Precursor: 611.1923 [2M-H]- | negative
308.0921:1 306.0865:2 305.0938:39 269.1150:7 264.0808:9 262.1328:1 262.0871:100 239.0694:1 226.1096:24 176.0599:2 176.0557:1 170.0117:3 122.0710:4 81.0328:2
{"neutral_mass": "306.0996", "formula": "C13H15ClN6O", "fragments": "269.1150 C13H13N6O-; 226.1096 C12H12N5-; 122.0710 C6H8N3-", "smiles": "NC(=O)c1cnc(N2CCCC(c3nnc[nH]3)C2)c(Cl)c1", "instrument": "Bruker timsTOF Pro 2", "collision_energy": "60 eV", "ccs": "224.8"}
